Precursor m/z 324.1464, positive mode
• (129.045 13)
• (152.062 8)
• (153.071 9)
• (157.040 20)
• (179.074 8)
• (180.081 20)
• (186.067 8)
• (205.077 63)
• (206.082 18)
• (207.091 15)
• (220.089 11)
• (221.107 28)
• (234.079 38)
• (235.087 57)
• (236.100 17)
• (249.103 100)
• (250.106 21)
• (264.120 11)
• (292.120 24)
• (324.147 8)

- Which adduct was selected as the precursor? [M+H]+
- Which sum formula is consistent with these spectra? C17H17N5O2
- What's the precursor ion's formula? C17H18N5O2+
- Which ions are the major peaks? 292.120 C16H14N5O+; 180.081 C13H10N+; 179.074 C13H9N+
- Degree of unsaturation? 12
- Structure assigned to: 2-methoxy-N-[3-(1-methyl-1H-1,2,3,4-tetrazol-5-yl)phenyl]-2-phenylacetamide
- Assigned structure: O(C)C(C(=O)Nc1cccc(-c2nnnn2C)c1)c1ccccc1
- Instrument: Bruker timsTOF Pro 2
- Collision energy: 20/40/60 eV combined
- Collision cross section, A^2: 183.6
